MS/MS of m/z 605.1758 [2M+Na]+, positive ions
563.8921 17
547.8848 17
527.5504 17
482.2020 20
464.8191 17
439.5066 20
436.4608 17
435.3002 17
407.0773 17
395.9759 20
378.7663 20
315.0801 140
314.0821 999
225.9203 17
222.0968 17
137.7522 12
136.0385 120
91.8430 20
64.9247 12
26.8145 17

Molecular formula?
C15H17NO3S
Write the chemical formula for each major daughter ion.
314.0821 C15H17NNaO3S+, 136.0385 C7H6NO2+
Structure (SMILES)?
O=C(O)C1CCCN1C(=O)C1SCCc2ccccc21
Instrument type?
Bruker timsTOF Pro 2
Collision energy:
60 eV
Collision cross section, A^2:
222.6
